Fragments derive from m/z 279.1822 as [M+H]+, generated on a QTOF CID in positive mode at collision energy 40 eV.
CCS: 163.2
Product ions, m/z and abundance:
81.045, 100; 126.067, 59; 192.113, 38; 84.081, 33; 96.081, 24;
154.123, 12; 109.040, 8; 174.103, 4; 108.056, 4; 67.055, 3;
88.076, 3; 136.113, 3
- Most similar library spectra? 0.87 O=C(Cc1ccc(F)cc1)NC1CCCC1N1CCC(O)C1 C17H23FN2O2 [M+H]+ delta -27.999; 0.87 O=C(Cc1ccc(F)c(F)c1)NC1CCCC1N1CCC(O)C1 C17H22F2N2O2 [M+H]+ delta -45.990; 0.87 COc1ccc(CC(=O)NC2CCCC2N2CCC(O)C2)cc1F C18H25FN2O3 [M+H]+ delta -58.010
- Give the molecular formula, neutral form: C14H22N4O2
- Assigned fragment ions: 192.113 C10H14N3O+; 126.067 C5H8N3O+; 81.045 C4H5N2+
- The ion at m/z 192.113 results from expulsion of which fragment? C4H9NO
- Can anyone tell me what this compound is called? N-[(1R,2S)-2-(3-hydroxypyrrolidin-1-yl)cyclopentyl]-2-(1H-pyrazol-1-yl)acetamide
- Proposed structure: O=C(Cn1cccn1)NC1CCCC1N1CCC(O)C1
